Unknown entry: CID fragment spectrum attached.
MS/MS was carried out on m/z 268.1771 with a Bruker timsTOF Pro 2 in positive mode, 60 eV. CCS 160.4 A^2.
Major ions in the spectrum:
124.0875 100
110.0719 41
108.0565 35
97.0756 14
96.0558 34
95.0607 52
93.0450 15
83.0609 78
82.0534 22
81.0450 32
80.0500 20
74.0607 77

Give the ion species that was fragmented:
[M+H]+
Formula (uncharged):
C12H21N5O2
Candidate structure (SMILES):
COCC(N)C(=O)N1CCN(c2cnn(C)c2)CC1
